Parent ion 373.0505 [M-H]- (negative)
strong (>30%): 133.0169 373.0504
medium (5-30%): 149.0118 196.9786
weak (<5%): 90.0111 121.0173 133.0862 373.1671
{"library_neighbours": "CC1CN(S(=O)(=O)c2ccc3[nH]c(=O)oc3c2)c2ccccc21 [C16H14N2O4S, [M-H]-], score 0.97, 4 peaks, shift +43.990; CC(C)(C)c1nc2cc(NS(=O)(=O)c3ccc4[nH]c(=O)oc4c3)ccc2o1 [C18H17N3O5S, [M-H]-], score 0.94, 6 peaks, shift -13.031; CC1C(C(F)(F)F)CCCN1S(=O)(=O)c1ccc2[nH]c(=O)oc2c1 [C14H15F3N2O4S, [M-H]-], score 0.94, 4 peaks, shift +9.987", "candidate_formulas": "C17H14N2O6S (+1.4 ppm), C18H10N6O2S (-2.2 ppm), C11H17Cl2F5N2O2 (-2.5 ppm), C20H13F3O2S (-2.8 ppm), C20H16ClFO2S (+9.1 ppm); 184 CHNOPSFCl formulas within 10 ppm", "formula": "C17H14N2O6S", "smiles": "COC(=O)c1ccc2c(c1)CCN2S(=O)(=O)c1ccc2[nH]c(=O)oc2c1", "name": "methyl 1-[(2-oxo-2,3-dihydro-1,3-benzoxazol-6-yl)sulfonyl]-2,3-dihydro-1H-indole-5-carboxylate", "instrument": "Bruker timsTOF Pro 2", "collision_energy": "20/40/60 eV combined", "ccs": "186.7"}
